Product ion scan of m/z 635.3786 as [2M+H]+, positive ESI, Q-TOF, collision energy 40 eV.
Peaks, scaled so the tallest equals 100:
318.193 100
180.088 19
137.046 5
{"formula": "C16H23N5O2", "fragments": "318.193 C16H24N5O2+, 180.088 C7H10N5O+, 137.046 C5H5N4O+", "smiles": "CC(NC(=O)CC1CCCCC1C)c1nnc2c(=O)[nH]ccn12"}
